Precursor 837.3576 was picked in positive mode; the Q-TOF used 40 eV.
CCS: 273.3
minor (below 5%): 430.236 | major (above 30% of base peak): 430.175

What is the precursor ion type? [2M+Na]+
What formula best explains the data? C23H25N3O4
